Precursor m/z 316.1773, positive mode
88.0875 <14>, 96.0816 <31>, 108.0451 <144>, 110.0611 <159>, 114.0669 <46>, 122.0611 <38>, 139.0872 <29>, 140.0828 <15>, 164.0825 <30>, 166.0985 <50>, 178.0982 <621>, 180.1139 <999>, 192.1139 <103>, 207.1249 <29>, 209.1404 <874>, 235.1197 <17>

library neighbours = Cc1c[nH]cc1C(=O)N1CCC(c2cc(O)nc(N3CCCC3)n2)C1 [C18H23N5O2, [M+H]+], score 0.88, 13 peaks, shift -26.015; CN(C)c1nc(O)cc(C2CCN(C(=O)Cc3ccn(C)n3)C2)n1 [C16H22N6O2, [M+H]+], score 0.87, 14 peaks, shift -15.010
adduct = [M+H]+
formula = C16H21N5O2
fragments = 209.1404 C10H17N4O+; 180.1139 C9H14N3O+; 178.0982 C9H12N3O+; 110.0611 C6H8NO+; 108.0451 C6H6NO+
rdbe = 9
smiles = n1c(O)cc(C2CCN(C(=O)c3[nH]ccc3C)C2)nc1N(C)C
instrument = Bruker timsTOF Pro 2
collision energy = 40 eV
ccs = 172.8
